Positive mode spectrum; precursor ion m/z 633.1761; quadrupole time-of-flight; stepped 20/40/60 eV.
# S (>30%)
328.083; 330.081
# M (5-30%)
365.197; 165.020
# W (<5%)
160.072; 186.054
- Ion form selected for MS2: [2M+Na]+
- Elemental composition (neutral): C15H16ClN3O2
- formula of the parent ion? C30H32Cl2N6NaO4+
